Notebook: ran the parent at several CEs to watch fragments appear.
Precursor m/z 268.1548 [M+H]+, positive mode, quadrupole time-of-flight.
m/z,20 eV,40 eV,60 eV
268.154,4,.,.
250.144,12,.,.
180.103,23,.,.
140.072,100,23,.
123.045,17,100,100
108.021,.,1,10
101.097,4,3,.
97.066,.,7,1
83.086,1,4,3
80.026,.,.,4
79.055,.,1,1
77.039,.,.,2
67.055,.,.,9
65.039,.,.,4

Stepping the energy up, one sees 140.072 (C7H10NO2+) lose its lead to 123.045 (C7H7O2+).
Q: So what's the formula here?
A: C14H21NO4
Q: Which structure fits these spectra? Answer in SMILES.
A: CCc1ccc(C(=O)NC(C)(C)C(C)(C)C(=O)O)o1
